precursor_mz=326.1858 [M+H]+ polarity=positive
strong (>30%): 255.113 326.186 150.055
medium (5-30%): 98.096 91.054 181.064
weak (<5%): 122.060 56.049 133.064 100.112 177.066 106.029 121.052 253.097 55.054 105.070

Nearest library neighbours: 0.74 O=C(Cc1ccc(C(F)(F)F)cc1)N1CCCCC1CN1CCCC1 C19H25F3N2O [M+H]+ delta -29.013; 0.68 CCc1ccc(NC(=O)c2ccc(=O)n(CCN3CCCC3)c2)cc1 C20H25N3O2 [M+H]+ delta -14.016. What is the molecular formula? C19H23N3O2. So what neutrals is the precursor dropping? C4H9N (pyrrolidine) to 255.113. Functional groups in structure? amide, tertiary amine, benzene ring, pyridine, pyrrolidine. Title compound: N-BENZYL-6-OXO-1-[2-(PYRROLIDIN-1-YL)ETHYL]-1,6-DIHYDROPYRIDINE-3-CARBOXAMIDE. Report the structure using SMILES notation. O=C(NCc1ccccc1)c1ccc(=O)n(CCN2CCCC2)c1. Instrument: Orbitrap ID-X. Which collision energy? NCE 20/30/60 merged.
